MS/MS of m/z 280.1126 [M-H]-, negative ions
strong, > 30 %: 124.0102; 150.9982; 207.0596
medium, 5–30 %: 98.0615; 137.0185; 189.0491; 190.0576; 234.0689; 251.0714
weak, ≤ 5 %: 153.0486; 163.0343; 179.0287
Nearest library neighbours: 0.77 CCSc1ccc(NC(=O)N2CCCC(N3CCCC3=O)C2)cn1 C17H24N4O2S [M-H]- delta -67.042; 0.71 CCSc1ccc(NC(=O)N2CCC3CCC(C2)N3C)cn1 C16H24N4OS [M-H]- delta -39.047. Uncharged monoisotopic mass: 281.1198. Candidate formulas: C13H19N3O2S (+0.3 ppm), C21H15N (-2.0 ppm), C13H16FN3O3 (+8.2 ppm); 22 CHNOPSFCl formulas within 10 ppm. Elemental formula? C13H19N3O2S. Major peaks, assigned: 251.0714 C11H13N3O2S-, 234.0689 C11H12N3OS-, 207.0596 C10H11N2OS-, 163.0343 C8H7N2S-, 150.9982 C6H3N2OS-, 137.0185 C6H5N2S-, 124.0102 C5H4N2S-, 98.0615 C5H8NO-. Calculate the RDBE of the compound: 6. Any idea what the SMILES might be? CCSc1ccc(NC(=O)N2CCCC(O)C2)cn1. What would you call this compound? N-[6-(ethylsulfanyl)pyridin-3-yl]-3-hydroxypiperidine-1-carboxamide. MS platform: Bruker timsTOF Pro 2. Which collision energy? 40 eV. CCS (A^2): 181.2.
